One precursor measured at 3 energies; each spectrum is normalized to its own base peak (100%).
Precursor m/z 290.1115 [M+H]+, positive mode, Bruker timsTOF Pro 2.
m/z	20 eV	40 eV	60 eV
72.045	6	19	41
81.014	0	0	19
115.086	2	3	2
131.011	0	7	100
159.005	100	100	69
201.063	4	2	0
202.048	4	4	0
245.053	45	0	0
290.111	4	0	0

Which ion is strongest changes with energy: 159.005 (C7H2F3O+) at the low end, 131.011 (C6H2F3+) at the high end.
Q: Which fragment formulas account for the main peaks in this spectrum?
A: 245.053 C10H8F3N2O2+; 159.005 C7H2F3O+; 131.011 C6H2F3+; 72.045 C3H6NO+
Q: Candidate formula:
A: C12H14F3N3O2
Q: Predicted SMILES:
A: CN(C)C(=O)NCCNC(=O)c1cc(F)c(F)cc1F
